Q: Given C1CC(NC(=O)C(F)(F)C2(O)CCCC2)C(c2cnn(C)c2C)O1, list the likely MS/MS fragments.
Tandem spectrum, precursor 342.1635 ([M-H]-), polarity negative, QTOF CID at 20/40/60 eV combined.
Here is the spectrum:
93.0154:5 94.0108:7 176.0835:2 188.0823:4 228.0953:13 258.1069:100 342.1643:72
Collision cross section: 180.1
